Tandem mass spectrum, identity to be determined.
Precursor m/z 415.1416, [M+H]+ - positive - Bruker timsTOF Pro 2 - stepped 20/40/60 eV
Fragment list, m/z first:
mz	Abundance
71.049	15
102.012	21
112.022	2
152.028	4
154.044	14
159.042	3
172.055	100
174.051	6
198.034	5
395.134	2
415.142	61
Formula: C18H21F3N4O2S
Smiles: CC(C)(CNC(=O)Nc1nnc(C2CCCO2)s1)c1ccc(C(F)(F)F)cc1
